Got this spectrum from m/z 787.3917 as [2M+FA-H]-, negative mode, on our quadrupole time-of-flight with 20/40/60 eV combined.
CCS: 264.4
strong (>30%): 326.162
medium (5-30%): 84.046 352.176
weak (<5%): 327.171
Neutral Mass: 371.1957
Formula: C19H25N5O3
Groups: amide; alcohol; pyridine; piperidine
Smiles: CC(O)C(NC(=O)C1CC1)c1nc(-c2ccnc(N3CCCCC3)c2)no1
